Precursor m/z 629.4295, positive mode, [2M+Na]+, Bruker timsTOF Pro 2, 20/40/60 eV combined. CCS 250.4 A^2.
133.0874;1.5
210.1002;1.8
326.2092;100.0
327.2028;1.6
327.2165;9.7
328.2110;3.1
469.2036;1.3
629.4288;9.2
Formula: C19H29NO2
Fragments: 326.2092 C19H29NNaO2+
